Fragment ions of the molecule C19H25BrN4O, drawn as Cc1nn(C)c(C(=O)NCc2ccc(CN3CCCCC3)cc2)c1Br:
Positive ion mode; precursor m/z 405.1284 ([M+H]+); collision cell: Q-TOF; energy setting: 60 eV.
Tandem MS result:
mz[91.054]=0.02 (C7H7+);
mz[104.934]=0.03;
mz[123.056]=0.12 (C6H7N2O+);
mz[131.945]=0.17;
mz[174.987]=0.04 (C5H8BrN2+);
mz[200.966]=1.00 (C6H6BrN2O+)
CCS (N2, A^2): 198.5
